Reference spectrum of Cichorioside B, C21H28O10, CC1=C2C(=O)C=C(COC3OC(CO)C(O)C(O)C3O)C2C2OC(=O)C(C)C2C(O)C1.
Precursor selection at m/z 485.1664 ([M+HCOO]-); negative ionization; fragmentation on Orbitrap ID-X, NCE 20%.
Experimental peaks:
M/Z & Int. & label \\
44.9980 & 0.21 & CHO2- \\
89.0243 & 0.19 & C3H5O3- \\
179.0558 & 0.26 & C6H11O6- \\
197.0966 & 0.16 & C14H13O- \\
215.1070 & 1.00 & C14H15O2- \\
259.0961 & 0.25 & C15H15O4- \\
421.1476 & 0.23 & C21H25O9- \\
439.1582 & 0.62 & C21H27O10- \\
